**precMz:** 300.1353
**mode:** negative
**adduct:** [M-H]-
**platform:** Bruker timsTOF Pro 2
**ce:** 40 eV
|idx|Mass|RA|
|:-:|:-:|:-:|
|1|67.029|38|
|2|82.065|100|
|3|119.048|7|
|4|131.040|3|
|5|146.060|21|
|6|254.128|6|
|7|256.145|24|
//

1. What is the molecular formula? C16H19N3O3
2. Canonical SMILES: CCCn1nccc1C(=O)Nc1cccc(C(C)C(=O)O)c1
